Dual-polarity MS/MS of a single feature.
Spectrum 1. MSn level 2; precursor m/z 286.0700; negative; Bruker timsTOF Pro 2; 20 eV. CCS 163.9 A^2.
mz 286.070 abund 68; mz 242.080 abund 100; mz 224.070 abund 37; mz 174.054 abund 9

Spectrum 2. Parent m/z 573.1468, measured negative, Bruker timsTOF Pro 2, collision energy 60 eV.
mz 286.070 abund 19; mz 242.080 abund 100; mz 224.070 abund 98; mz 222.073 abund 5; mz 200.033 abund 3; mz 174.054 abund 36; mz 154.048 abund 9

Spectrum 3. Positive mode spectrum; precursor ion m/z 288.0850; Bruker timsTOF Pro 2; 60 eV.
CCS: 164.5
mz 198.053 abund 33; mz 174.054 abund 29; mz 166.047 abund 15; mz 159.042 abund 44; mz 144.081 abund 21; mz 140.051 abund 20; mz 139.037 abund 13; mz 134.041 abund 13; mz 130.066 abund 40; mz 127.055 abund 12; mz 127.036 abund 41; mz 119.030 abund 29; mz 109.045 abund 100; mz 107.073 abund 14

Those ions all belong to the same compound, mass 287.0773 from 286.0700 as [M-H]-; 287.0770 from 573.1468 as [2M-H]-; 287.0777 from 288.0850 as [M+H]+.
1. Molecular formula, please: C13H12F3NO3
2. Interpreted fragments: from the [2M-H]- precursor, 286.070 C13H11F3NO3-, 242.080 C12H11F3NO-, 224.070 C12H9F3N-, 222.073 C12H10F2NO-, 154.048 C8H6F2N-
3. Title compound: 2-{[2-methyl-3-(trifluoromethyl)phenyl]carbamoyl}cyclopropane-1-carboxylic acid
4. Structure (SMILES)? Cc1c(NC(=O)C2CC2C(=O)O)cccc1C(F)(F)F
